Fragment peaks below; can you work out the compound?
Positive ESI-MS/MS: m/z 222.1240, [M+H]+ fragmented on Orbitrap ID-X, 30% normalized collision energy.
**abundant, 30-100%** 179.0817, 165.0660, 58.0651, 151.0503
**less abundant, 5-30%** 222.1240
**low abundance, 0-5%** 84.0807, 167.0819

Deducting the [M+H]+ adduct from the precursor gives 222.1240 - 1.0073 = 221.1167 Da.
5 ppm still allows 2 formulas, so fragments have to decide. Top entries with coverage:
C11H15N3O2 +1.3 ppm, 100%
C8H16FN3O3 -3.8 ppm, 19%
Chosen: C11H15N3O2. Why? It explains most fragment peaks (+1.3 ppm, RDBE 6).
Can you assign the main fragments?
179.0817 C9H11N2O2+, loss of C2H5N
165.0660 C8H9N2O2+, loss of C3H7N
151.0503 C7H7N2O2+, loss of C4H9N
58.0651 C3H8N+, loss of C8H8N2O2
In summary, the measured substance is c1(C(=O)O)ccnc(N2CCCNCC2)c1, of composition C11H15N3O2.
